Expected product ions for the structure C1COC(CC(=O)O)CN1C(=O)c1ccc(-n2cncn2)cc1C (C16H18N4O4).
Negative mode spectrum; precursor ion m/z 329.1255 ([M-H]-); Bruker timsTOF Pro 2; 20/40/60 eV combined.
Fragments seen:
68.026 0.044
130.054 0.068
131.062 0.136
157.065 0.055
158.073 0.808
202.063 1.000
245.105 0.086
329.127 0.287
CCS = 176.2
